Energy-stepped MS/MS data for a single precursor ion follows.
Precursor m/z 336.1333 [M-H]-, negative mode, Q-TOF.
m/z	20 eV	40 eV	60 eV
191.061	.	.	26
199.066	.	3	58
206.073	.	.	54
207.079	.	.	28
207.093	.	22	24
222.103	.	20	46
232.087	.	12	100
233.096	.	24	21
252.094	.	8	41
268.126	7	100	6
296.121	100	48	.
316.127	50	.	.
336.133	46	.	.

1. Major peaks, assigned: 316.127 C17H16F2N3O-; 296.121 C17H15FN3O-; 268.126 C16H15FN3-; 252.094 C15H11FN3-; 222.103 C14H12N3-
2. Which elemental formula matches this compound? C17H18F3N3O
3. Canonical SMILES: CC1(C(=O)Nc2ccc(-n3nc(C)cc3C)c(F)c2)CC(F)(F)C1
